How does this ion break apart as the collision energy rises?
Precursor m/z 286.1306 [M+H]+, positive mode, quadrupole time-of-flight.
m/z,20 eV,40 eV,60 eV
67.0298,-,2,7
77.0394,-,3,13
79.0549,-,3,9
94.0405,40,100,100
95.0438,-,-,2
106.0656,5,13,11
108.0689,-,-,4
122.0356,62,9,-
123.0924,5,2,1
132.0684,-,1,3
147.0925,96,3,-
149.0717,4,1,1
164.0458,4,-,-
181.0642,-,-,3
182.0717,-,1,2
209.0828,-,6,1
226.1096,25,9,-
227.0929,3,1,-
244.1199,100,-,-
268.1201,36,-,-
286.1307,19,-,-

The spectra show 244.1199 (C12H14N5O+) as the strongest signal at low energy, with 94.0405 (C4H4N3+) taking its place at high energy.
Q: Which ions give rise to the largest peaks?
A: 268.1201 C14H14N5O+, 244.1199 C12H14N5O+, 226.1096 C12H12N5+, 147.0925 C9H11N2+, 122.0356 C5H4N3O+, 106.0656 C7H8N+, 94.0405 C4H4N3+, 77.0394 C6H5+
Q: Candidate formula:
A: C14H15N5O2
Q: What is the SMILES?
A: CC(=O)Nc1cccc(NC(=O)c2nccnc2N)c1C
